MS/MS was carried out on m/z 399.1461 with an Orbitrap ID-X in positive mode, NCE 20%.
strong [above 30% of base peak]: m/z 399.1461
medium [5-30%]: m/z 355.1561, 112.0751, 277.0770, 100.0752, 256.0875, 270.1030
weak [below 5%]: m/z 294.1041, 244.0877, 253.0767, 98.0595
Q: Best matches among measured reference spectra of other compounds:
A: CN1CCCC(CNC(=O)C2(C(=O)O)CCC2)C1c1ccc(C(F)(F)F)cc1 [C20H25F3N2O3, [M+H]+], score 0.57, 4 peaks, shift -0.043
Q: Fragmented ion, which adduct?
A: [M+H]+
Q: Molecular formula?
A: C20H19FN4O4
Q: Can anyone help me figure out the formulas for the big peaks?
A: 355.1561 C19H20FN4O2+, 294.1041 C17H13FN3O+, 277.0770 C17H10FN2O+, 256.0875 C14H11FN3O+, 112.0751 C6H10NO+, 100.0752 C5H10NO+
Q: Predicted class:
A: Quinolines and derivatives / Quinoline carboxylic acids
Q: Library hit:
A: Finafloxacin
Q: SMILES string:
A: N#Cc1c(N2CC3NCCOC3C2)c(F)cc2c(=O)c(C(=O)O)cn(C3CC3)c12
